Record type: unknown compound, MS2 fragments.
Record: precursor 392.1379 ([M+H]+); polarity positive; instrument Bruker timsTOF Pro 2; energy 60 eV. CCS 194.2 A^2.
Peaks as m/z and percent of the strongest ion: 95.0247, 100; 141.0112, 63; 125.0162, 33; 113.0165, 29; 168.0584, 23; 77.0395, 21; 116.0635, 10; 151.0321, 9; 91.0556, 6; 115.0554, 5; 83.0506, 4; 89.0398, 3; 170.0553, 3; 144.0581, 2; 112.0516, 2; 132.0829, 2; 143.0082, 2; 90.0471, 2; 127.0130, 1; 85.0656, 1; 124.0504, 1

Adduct [M+H]+ -> M = 392.1379 - 1.0073 = 391.1306 Da
126 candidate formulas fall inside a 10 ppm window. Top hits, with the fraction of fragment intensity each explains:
C14H19F2N5O6 +0.7 ppm, 100%
C19H22ClN3O4 +1.9 ppm, 98%
C17H18F5N3O2 -3.3 ppm, 100%
In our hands C19H22ClN3O4 and C14H19F2N5O6 covered the product ions equally; we went with C19H22ClN3O4 (+1.9 ppm, RDBE 10).
Working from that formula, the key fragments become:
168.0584 C9H11ClN+, loss of C10H12N2O4
141.0112 C7H6ClO+, loss of C12H17N3O3
125.0162 C7H6Cl+, loss of C12H17N3O4; chlorobenzyl
113.0165 C6H6Cl+, loss of C13H17N3O4
95.0247 C4H3N2O+, loss of C15H20ClNO3
Substructures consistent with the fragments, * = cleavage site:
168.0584 *NC(*)(CC)c1ccc(Cl)cc1
113.0165 *c1ccc(Cl)cc1
95.0247 *C(=O)c1ccn(*)n1
The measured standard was 2-(4-chlorophenyl)-2-{[1-(oxan-4-yl)-1H-pyrazol-3-yl]formamido}butanoic acid (C19H22ClN3O4), SMILES CCC(NC(=O)c1ccn(C2CCOCC2)n1)(C(=O)O)c1ccc(Cl)cc1.
